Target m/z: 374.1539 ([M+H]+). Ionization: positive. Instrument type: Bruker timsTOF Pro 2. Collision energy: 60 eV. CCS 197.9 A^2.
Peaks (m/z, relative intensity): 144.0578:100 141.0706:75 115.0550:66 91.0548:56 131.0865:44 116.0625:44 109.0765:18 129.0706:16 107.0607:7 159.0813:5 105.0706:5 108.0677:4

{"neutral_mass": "373.1460", "precursor_ion": "C19H24N3O3S+", "fragments": "144.0578 C5H10N3S+; 141.0706 C11H9+; 115.0550 C9H7+", "diagnostic_ions": "91.0548 = benzyl/tropylium", "formula": "C19H23N3O3S", "rdbe": "10", "groups": "amide; sulfone; benzene ring; pyrazole", "smiles": "Cc1ccccc1C1CC1C(=O)N1CCS(=O)(=O)CC1c1cnn(C)c1"}
